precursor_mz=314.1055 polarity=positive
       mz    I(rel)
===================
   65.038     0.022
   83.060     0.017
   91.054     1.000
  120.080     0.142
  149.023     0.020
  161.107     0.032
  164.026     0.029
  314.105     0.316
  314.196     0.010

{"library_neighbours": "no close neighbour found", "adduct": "[M+H]+", "formula": "C17H16ClN3O", "diagnostic_ions": "91.054 = benzyl/tropylium", "groups": "nitrile, urea, benzene ring, aryl chloride", "smiles": "N#CCCN(Cc1ccccc1)C(=O)Nc1ccc(Cl)cc1", "instrument": "Orbitrap ID-X", "collision_energy": "NCE 20/30/60 merged"}
